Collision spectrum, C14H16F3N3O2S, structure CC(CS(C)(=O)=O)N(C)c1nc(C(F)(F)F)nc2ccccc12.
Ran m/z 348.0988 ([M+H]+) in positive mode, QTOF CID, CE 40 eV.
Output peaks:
143.0613 / 16; 208.0687 / 49; 226.0599 / 35 [C10H7F3N3+]; 228.0748 / 100 [C10H9F3N3+]; 248.1002 / 3; 254.0910 / 5 [C12H11F3N3+]; 268.1061 / 71 [C13H13F3N3+]; 348.1004 / 13 [C14H17F3N3O2S+]
CCS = 168.9
